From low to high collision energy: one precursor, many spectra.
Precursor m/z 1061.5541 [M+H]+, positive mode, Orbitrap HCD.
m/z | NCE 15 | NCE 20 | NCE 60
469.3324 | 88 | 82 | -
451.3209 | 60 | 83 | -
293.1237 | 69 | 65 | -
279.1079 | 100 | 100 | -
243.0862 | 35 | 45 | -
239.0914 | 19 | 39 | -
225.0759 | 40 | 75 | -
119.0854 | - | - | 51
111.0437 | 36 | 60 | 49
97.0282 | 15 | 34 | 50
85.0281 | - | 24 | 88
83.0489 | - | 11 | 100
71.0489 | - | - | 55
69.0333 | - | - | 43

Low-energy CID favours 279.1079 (C11H19O8+), whereas high-energy CID favours 83.0489 (C5H7O+).
fragments	469.3324 C30H45O4+; 451.3209 C30H43O3+; 293.1237 C12H21O8+; 279.1079 C11H19O8+; 243.0862 C11H15O6+; 111.0437 C6H7O2+; 97.0282 C5H5O2+; 85.0281 C4H5O2+
formula	C52H84O22
class	Triterpenoids
smiles	C1(O)C(C)OC(OC2C(O)COC(OC3C(C)OC(OC4C(OC(=O)C56CCC(C)(C)CC5C5=CCC7C8(C)CC(O)C(O)C(C)(CO)C8C(O)CC7(C)C5(C)CC6)OCC(O)C4O)C(O)C3O)C2O)C(O)C1O
